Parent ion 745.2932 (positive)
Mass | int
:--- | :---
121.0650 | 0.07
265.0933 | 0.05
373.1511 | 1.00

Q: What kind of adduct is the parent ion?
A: [2M+H]+
Q: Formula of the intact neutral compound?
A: C18H20N4O5
Q: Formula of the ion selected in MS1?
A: C36H41N8O10+
Q: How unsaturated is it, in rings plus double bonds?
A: 11
Q: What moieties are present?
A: carboxylic acid, amide, lactam, methoxy, benzene ring, pyrazole
Q: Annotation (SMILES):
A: COc1ccc(CN2CC(C(=O)Nc3ccn(CC(=O)O)n3)CC2=O)cc1
Q: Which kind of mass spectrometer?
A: Bruker timsTOF Pro 2
Q: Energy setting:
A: 20 eV
Q: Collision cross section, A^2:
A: 258.0
